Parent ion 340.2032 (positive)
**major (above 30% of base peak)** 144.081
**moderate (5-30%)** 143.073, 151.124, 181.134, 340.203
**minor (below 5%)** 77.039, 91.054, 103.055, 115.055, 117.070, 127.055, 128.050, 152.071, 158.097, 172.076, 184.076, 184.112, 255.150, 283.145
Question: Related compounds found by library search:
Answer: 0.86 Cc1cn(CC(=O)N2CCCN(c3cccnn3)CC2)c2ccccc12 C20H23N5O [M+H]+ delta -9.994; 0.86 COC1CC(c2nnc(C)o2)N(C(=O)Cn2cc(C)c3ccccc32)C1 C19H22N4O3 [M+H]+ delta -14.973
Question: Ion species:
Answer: [M+H]+
Question: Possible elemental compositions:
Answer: C17H26FN3O3 (+0.3 ppm), C15H28F3N3S (+0.9 ppm), C20H25N3O2 (+3.7 ppm); 27 CHNOPSFCl formulas within 10 ppm
Question: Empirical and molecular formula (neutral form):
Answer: C20H25N3O2
Question: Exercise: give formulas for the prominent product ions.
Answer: 181.134 C10H17N2O+; 144.081 C10H10N+; 143.073 C10H9N+
Question: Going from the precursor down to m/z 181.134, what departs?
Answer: C10H9NO
Question: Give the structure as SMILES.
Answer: Cc1cn(CC(=O)N2CCCC(C(=O)NC3CC3)C2)c2ccccc12
Question: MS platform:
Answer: Bruker timsTOF Pro 2
Question: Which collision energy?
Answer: 20/40/60 eV combined
Question: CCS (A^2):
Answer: 182.3
